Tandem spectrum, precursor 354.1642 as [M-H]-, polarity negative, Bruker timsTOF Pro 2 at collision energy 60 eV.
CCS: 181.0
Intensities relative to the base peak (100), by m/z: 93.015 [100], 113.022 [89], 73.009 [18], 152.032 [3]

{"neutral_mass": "355.1707", "precursor_ion": "C17H22F2N3O3-", "fragments": "113.022 C6H3F2-", "formula": "C17H23F2N3O3", "rdbe": "7", "groups": "amide, tertiary amine, benzene ring, aryl fluoride", "smiles": "CN(C)C1(CNC(=O)CNC(=O)c2cc(F)cc(F)c2)CCOCC1"}
